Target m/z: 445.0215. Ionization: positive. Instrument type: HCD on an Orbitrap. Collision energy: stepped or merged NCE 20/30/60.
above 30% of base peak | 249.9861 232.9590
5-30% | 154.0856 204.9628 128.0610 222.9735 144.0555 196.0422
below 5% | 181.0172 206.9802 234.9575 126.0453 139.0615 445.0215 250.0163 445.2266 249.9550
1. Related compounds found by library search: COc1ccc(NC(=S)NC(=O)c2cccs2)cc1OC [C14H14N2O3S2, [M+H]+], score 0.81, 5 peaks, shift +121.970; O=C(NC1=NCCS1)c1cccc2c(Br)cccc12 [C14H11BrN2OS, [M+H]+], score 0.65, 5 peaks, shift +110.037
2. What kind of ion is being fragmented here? [M+H]+
3. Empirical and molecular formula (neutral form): C20H17BrN2O3S
4. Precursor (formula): C20H18BrN2O3S+
5. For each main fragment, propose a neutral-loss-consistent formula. 249.9861 C11H9BrNO+; 196.0422 C9H10NO2S+; 154.0856 C8H12NO2+
6. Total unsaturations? 13
7. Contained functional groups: amide; methoxy; aniline nitrogen; benzene ring; aryl bromide
8. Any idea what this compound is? 5-bromo-N-[(2,4-dimethoxyphenyl)carbamothioyl]naphthalene-1-carboxamide
9. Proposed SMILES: COc1ccc(NC(=S)NC(=O)c2cccc3c(Br)cccc23)c(OC)c1
